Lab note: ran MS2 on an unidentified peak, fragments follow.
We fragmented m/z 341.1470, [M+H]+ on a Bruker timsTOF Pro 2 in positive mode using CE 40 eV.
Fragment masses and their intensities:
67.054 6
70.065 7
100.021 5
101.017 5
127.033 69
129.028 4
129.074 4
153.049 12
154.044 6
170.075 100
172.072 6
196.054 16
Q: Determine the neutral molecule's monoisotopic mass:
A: 340.1392
Q: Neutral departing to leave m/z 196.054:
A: C7H15NS
Q: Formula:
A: C15H24N4OS2
Q: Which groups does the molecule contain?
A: aniline nitrogen, urea, thioether, piperazine, thiazole
Q: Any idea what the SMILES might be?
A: CCSC1CCC(NC(=O)N2CCN(c3nccs3)CC2)C1
